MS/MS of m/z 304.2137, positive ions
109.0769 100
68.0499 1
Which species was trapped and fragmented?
[M+H]+
Neutral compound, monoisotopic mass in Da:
303.2059
Deduce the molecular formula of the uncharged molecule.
C16H25N5O
What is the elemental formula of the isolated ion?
C16H26N5O+
SMILES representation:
CCn1ccnc1C1OCCCC1NCc1cnn(C)c1C
Instrument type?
Bruker timsTOF Pro 2
CE:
60 eV
CCS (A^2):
171.0
